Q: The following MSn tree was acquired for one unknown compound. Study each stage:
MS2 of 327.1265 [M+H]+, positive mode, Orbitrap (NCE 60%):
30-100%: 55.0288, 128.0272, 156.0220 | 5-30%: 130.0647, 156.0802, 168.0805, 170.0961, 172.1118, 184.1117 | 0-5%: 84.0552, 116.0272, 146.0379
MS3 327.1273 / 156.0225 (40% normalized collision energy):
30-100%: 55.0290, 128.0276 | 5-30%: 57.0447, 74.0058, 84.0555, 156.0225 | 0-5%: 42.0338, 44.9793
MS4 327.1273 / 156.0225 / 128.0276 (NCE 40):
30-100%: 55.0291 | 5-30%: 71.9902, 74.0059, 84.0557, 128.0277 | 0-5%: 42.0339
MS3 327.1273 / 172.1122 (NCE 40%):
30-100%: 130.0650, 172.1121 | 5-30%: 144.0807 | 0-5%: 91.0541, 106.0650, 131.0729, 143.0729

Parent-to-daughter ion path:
C17H19N4OS+, minus C12H13N gives C5H6N3OS+, minus CO gives C4H6N3S+
C17H19N4OS+, minus C5H5N3OS gives C12H14N+
Which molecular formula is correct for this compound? C17H18N4OS
Predicted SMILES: Cn1cnnc1SCC(=O)n1c2c(c3ccccc31)CCCC2
